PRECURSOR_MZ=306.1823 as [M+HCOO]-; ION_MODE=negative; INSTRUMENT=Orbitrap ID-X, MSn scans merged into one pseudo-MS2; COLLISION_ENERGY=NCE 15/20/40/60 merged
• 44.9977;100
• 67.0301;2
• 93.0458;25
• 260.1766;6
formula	C15H23N3O
fragments	260.1766 C15H22N3O-; 93.0458 C5H5N2-
name	N-(1-cyclohexylpropyl)-2-(pyrimidin-5-yl)acetamide
smiles	CCC(NC(=O)Cc1cncnc1)C1CCCCC1
